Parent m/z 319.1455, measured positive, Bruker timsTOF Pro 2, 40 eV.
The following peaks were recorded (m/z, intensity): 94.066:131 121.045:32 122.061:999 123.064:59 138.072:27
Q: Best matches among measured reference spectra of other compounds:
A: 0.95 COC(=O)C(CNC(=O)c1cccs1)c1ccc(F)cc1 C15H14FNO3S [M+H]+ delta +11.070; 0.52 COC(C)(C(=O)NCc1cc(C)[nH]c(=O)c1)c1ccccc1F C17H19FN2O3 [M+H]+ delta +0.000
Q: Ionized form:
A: [M+H]+
Q: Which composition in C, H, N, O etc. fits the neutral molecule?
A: C17H19FN2O3
Q: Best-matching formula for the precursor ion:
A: C17H20FN2O3+
Q: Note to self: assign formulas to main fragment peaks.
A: 122.061 C7H8NO+, 121.045 C8H6F+
Q: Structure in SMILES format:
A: Cc1ccc(CNC(=O)C(C)(OC)c2ccccc2F)c(=O)[nH]1
